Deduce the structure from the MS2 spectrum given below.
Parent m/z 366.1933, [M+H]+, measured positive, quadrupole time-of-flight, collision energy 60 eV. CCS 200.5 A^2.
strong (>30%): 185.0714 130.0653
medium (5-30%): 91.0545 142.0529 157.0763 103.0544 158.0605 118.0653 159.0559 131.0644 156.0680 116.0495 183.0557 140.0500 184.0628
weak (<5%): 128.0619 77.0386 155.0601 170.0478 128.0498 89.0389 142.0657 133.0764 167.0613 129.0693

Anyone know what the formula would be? C20H23N5O2
Structure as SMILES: Cc1cc(CN2CCN(C(=O)c3cnn(-c4ccccc4C)c3)CC2)no1
